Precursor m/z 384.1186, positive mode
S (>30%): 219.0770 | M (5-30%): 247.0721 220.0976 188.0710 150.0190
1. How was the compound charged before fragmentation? [M+H]+
2. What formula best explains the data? C19H17N3O6
3. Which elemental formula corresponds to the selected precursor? C19H18N3O6+
4. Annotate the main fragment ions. 247.0721 C12H11N2O4+; 220.0976 C12H14NO3+; 219.0770 C11H11N2O3+; 188.0710 C11H10NO2+; 150.0190 C7H4NO3+
5. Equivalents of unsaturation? 13
6. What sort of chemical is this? Benzoic acids and derivatives
7. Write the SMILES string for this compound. O=C(O)c1ccccc1NC(=O)C1CCCN1C(=O)c1ccc([N+](=O)[O-])cc1
8. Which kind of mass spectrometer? Orbitrap ID-X
9. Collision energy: 20% (normalized)
